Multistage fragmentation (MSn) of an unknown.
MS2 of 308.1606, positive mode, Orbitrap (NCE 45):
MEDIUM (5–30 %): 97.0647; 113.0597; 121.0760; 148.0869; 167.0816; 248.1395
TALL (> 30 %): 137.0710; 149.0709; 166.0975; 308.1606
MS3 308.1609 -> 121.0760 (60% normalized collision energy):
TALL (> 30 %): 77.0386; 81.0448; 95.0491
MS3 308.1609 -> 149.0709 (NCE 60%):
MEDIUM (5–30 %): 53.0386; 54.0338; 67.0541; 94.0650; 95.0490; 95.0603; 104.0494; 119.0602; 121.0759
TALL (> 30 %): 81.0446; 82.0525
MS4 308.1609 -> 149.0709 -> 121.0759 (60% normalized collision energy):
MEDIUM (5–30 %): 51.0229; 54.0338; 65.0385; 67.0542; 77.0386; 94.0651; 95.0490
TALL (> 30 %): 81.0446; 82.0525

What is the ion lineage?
C15H22N3O4+ -(C8H13NO4)-> C7H9N2+
C15H22N3O4+ -(C7H13NO3)-> C8H9N2O+ -(CO)-> C7H9N2+
{"adduct": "[M+H]+", "formula": "C15H21N3O4", "smiles": "OC(=O)CC1(NC(=O)C2CCc3cncn3C2)CCCOC1"}
